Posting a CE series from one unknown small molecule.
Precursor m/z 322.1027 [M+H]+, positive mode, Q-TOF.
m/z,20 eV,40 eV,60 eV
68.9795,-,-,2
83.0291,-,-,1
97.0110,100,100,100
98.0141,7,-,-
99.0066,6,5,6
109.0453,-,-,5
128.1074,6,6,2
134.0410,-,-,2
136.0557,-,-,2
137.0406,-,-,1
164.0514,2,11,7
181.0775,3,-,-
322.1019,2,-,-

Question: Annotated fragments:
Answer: 164.0514 C9H7FNO+; 97.0110 C5H5S+
Question: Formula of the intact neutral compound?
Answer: C15H16FN3O2S
Question: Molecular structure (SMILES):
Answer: Cc1c(F)cc(C(N)=O)cc1NCC(=O)NCc1cccs1
Question: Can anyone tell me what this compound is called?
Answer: 3-fluoro-4-methyl-5-[({[(thiophen-2-yl)methyl]carbamoyl}methyl)amino]benzamide
